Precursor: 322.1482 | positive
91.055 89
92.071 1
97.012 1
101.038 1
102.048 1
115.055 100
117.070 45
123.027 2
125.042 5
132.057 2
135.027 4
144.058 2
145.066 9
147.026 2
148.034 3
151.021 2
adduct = [M+H]+
neutral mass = 321.1399
candidate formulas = C7H19ClF3N9 (+1.6 ppm), C17H23NO3S (+3.3 ppm), C10H20FN7O2S (+8.1 ppm), C9H22ClF2N5O3 (+9.3 ppm); 30 CHNOPSFCl formulas within 10 ppm
formula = C17H23NO3S
fragments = 145.066 C10H9O+; 135.027 C8H7S+; 125.042 C7H9S+; 117.070 C9H9+; 115.055 C9H7+; 91.055 C7H7+
rdbe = 7
groups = amide, sulfone, benzene ring
smiles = N(CC1(CC)CCC1)C(=O)C1Cc2cc(C)ccc2S1(=O)=O
name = N-[(1-ethylcyclobutyl)methyl]-5-methyl-1,1-dioxo-2,3-dihydro-1lambda6-benzothiophene-2-carboxamide
instrument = Bruker timsTOF Pro 2
collision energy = 60 eV
ccs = 177.3
